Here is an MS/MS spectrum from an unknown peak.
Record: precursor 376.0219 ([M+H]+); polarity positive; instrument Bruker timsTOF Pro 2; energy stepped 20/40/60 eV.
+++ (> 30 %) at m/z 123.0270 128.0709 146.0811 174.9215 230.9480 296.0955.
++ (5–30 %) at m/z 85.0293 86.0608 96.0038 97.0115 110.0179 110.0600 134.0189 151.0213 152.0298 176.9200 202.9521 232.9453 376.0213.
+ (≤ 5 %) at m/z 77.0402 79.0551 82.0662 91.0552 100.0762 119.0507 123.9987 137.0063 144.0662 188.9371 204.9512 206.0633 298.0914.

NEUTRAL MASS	375.0140
PRECURSOR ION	C14H19BrNO4S+
FRAGMENTS	296.0955 C14H18NO4S+; 230.9480 C8H8BrOS+; 174.9215 C5H4BrS+; 146.0811 C6H12NO3+; 134.0189 C8H6S+; 128.0709 C6H10NO2+; 123.0270 C7H7S+; 86.0608 C4H8NO+
NEUTRAL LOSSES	BrH (hydrogen bromide) to 296.0955
FORMULA	C14H18BrNO4S
RDBE	6
GROUPS	carboxylic acid, amide, morpholine, thiophene, aryl bromide
SMILES	C1(CC(=O)O)CN(C(=O)CCCc2ccc(Br)s2)CCO1
